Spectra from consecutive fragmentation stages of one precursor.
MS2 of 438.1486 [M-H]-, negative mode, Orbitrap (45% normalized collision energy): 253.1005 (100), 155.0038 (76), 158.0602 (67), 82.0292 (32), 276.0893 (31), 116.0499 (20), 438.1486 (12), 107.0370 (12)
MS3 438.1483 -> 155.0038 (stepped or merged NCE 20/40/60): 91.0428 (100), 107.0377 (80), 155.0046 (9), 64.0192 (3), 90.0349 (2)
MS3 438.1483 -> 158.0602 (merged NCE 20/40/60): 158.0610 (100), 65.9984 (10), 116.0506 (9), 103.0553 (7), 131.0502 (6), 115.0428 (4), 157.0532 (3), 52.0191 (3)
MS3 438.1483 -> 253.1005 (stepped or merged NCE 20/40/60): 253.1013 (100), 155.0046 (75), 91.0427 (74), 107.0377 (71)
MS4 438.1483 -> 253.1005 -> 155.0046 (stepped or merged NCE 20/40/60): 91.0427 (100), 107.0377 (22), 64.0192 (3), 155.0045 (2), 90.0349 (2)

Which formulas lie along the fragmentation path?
C23H24N3O4S- -(C17H19N2O2)-> C6H5NO2S-
C23H24N3O4S- -(C11H7NO2)-> C12H17N2O2S- -(C6H12N)-> C6H5NO2S-
formula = C23H25N3O4S
smiles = Cc1onc(-c2ccccc2)c1C(=O)Nc1ccc(S(=O)(=O)N2CCC(C)CC2)cc1
